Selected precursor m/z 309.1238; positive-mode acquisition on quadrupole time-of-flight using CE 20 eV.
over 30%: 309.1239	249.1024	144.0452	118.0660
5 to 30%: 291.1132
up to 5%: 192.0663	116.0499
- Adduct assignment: [M+H]+
- Which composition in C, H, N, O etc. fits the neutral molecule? C18H16N2O3
- SMILES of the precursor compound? O=C(O)CCc1ccc(NC(=O)c2ccc3cc[nH]c3c2)cc1
